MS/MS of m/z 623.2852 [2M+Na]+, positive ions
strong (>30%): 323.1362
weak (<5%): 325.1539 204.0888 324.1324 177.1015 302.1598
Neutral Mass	300.1474
Formula	C17H20N2O3
Precursor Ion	C34H40N4NaO6+
Fragments	323.1362 C17H20N2NaO3+
Smiles	COc1ccccc1OC(C)CNC(=O)c1cccnc1C
Instrument	Bruker timsTOF Pro 2
Collision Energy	40 eV
Ccs	237.8
